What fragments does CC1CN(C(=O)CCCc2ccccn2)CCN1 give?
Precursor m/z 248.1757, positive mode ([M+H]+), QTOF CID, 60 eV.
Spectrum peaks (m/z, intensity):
65.0389:10[C5H5+] 77.0386:4[C6H5+] 78.0342:27[C5H4N+] 80.0509:3[C5H6N+] 91.0543:6[C7H7+] 92.0499:83[C6H6N+] 93.0575:13[C6H7N+] 106.0637:2[C7H8N+] 118.0657:9[C8H8N+] 120.0816:100[C8H10N+]
CCS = 157.2
